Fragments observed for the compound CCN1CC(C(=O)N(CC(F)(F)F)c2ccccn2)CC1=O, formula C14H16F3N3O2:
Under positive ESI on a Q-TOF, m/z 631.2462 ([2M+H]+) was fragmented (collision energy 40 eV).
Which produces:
112.0759:8 140.0709:30 177.0639:78 221.0895:3 231.0740:8 316.1270:100
CCS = 240.2
